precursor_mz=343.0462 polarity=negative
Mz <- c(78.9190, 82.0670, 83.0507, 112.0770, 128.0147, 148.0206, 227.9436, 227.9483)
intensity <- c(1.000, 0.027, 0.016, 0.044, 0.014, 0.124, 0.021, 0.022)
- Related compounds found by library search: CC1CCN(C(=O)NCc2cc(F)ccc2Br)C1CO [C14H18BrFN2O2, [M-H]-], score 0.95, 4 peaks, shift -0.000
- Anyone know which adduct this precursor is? [M-H]-
- Monoisotopic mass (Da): 344.0536
- Predicted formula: C14H18BrFN2O2
- What's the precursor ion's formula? C14H17BrFN2O2-
- Identify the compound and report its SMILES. O=C(NCc1cc(F)ccc1Br)N1CCCC(CO)C1
- Can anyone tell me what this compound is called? N-[(2-bromo-5-fluorophenyl)methyl]-3-(hydroxymethyl)piperidine-1-carboxamide
- Instrument: Bruker timsTOF Pro 2
- Energy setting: 40 eV
- Collision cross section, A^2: 170.5
